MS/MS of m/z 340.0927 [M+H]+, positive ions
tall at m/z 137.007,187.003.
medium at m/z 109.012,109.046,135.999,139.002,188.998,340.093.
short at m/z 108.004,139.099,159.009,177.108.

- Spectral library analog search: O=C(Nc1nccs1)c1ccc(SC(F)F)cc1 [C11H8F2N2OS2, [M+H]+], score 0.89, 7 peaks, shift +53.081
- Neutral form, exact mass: 339.0853
- Deduce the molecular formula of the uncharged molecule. C15H15F2N3O2S
- Product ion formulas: 187.003 C8H5F2OS+
- Groups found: amide; thioether; benzene ring; pyrrolidine
- What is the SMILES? Cc1noc(C2CCN(C(=O)c3ccc(SC(F)F)cc3)C2)n1
- Instrument: Bruker timsTOF Pro 2
- CE: stepped 20/40/60 eV
- Collision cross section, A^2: 177.8
